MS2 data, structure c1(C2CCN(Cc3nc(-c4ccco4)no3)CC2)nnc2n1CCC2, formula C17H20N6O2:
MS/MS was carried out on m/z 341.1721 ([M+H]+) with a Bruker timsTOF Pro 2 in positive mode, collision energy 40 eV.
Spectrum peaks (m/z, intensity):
ABUNDANT, >30%: 96.0814 [C6H10N+]
LESS ABUNDANT, 5-30%: 94.0660 [C6H8N+] 205.1454 [C11H17N4+]
LOW ABUNDANCE, <5%: 110.0698 [C5H8N3+] 135.0823 164.1187 [C9H14N3+] 205.1632
Collision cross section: 254.5
